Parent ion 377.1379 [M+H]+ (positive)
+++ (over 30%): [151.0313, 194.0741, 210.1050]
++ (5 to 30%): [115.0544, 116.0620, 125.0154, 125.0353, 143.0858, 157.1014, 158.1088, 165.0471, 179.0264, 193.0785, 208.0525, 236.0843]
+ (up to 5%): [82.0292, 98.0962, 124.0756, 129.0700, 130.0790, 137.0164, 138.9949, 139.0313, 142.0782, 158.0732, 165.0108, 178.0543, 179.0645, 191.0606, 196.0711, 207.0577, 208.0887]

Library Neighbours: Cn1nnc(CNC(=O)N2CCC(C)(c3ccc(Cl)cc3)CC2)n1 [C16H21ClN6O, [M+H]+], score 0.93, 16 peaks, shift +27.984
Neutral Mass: 376.1302
Candidate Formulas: C17H13FN10 (-0.7 ppm), C18H21ClN4O3 (+1.1 ppm), C16H26ClN2O4P (-3.3 ppm), C14H29ClO7S (-4.3 ppm), C18H26F2O2S2 (-9.6 ppm); 125 CHNOPSFCl formulas within 10 ppm
Formula: C18H21ClN4O3
Fragments: 236.0843 C13H15ClNO+, 210.1050 C12H17ClN+, 208.0525 C11H11ClNO+, 194.0741 C11H13ClN+, 193.0785 C12H14Cl+, 165.0471 C10H10Cl+, 151.0313 C9H8Cl+, 125.0154 C7H6Cl+
Smiles: c1cc(C2(C)CCN(C(=O)NCc3cc(C(N)=O)no3)CC2)ccc1Cl
Instrument: Bruker timsTOF Pro 2
Collision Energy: 40 eV
Ccs: 190.1
